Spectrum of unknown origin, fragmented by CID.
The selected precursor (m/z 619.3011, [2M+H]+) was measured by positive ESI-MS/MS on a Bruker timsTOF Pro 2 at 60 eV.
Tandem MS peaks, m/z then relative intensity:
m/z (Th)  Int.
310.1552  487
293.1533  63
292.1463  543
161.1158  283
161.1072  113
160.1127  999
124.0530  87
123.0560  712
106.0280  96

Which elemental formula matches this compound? C18H19N3O2
Tentative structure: Cc1ccc(N2CCCC(NC(=O)c3ccncc3)C2=O)cc1
